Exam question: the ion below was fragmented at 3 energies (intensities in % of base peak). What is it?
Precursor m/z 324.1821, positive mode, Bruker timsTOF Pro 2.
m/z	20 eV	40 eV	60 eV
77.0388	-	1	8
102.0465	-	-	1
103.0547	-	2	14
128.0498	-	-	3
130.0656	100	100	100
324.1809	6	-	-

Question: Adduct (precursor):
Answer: [M+H]+
Question: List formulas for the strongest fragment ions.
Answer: 130.0656 C9H8N+
Question: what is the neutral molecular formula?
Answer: C18H21N5O
Question: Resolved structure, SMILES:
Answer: C(N)(=O)c1cnn2c1CC(CNCc1cccc3[nH]ccc13)CC2
